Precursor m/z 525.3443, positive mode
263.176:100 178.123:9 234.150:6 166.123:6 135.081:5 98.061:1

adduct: [2M+H]+
formula: C15H22N2O2
name: N-[2-(2-methoxyphenyl)ethyl]-N-methylpyrrolidine-3-carboxamide
smiles: COc1ccccc1CCN(C)C(=O)C1CCNC1
instrument: Bruker timsTOF Pro 2
collision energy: 40 eV
ccs: 225.8
